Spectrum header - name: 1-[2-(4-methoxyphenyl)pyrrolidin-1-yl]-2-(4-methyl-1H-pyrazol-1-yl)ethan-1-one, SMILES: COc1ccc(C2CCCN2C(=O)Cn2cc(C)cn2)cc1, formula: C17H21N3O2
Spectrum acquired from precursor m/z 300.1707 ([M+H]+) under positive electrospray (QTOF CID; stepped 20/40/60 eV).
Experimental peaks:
MZ, Relative intensity, ion
161.0969, 999, C11H13O+
300.1710, 816, C17H22N3O2+
95.0611, 754, C5H7N2+
192.1137, 577, C10H14N3O+
121.0657, 391, C8H9O+
91.0549, 385, C7H7+
146.0734, 320, C8H8N3+
131.0500, 206, C9H7O+
CCS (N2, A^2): 170.2
